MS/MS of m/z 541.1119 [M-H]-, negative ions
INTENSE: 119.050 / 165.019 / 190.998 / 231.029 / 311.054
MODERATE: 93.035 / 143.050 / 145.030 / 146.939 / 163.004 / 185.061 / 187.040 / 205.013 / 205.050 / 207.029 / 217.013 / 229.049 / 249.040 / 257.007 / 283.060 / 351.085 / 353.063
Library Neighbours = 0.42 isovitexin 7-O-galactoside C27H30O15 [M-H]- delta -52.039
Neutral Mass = 542.1213
Formula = C30H22O10
Precursor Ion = C30H21O10-
Fragments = 311.054 C17H11O6-; 231.029 C12H7O5-; 165.019 C8H5O4-
Class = Phenylpropanoids and polyketides > Flavonoids > Biflavonoids and polyflavonoids
Np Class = Shikimates and Phenylpropanoids; Flavonoids; Flavanones
Smiles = O=C1CC(c2ccc(O)cc2)Oc2cc(O)c(-c3c(O)cc(O)c4c3OC(c3ccc(O)cc3)CC4=O)c(O)c21
Name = Rhusflavone
Instrument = Orbitrap ID-X
Collision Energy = NCE 45
